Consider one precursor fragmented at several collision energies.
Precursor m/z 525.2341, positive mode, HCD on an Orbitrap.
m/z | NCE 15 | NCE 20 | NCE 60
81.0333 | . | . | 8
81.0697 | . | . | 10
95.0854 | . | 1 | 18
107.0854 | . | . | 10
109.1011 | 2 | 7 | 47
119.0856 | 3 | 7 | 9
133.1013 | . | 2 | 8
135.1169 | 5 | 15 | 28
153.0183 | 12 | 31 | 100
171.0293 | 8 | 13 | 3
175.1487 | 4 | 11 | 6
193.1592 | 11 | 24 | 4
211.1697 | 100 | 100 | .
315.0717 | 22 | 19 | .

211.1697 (C13H23O2+) is most intense at low collision energy but is overtaken by 153.0183 (C7H5O4+) at high collision energy.
Adduct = [M+H]+
Fragments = 315.0717 C13H15O9+, 211.1697 C13H23O2+, 193.1592 C13H21O+, 175.1487 C13H19+, 171.0293 C7H7O5+, 153.0183 C7H5O4+, 135.1169 C10H15+, 109.1011 C8H13+
Formula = C26H36O11
Smiles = CC1=CC(=O)CC(C)(C)C1CCC(C)OC1OC(COC(=O)c2cc(O)c(O)c(O)c2)C(O)C(O)C1O
